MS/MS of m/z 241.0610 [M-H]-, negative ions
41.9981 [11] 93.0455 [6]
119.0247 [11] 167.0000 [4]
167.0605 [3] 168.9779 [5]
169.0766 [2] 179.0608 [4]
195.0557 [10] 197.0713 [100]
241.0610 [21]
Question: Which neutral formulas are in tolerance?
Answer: C8H11ClN6O (0.0 ppm), C8H10F4N2O2 (+1.8 ppm), C11H12F2N2S (-2.7 ppm), C13H10N2O3 (-3.6 ppm), C13H13ClF2 (+3.7 ppm); 11 CHNOPSFCl formulas within 5 ppm
Question: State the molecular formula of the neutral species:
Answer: C13H10N2O3
Question: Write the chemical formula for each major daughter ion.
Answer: 197.0713 C12H9N2O-; 119.0247 C6H3N2O-; 41.9981 CNO-
Question: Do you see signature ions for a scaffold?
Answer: 41.9981 = cyanate
Question: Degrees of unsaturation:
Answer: 10
Question: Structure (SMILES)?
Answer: O=C(Nc1cnccc1C(=O)O)c1ccccc1
Question: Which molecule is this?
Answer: 3-benzamidopyridine-4-carboxylic acid
Question: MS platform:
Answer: Orbitrap ID-X
Question: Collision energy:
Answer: NCE 20/30/60 merged
